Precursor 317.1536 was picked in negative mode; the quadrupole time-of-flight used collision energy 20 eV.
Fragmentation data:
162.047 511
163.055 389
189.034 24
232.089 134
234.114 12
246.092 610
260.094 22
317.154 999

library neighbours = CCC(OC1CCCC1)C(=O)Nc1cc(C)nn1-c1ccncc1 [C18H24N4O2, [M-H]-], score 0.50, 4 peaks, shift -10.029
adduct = [M-H]-
neutral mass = 318.1604
candidate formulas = C15H19FN6O (+1.4 ppm), C14H24ClFN4O (-4.4 ppm), C12H25F3N2O2S (+6.3 ppm); 34 CHNOPSFCl formulas within 10 ppm
formula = C15H19FN6O
fragments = 246.092 C12H11FN4O-
smiles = CC(C)n1nnnc1-c1ccc(NCC(=O)NC2CC2)cc1F
name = N-cyclopropyl-2-({3-fluoro-4-[1-(propan-2-yl)-1H-1,2,3,4-tetrazol-5-yl]phenyl}amino)acetamide
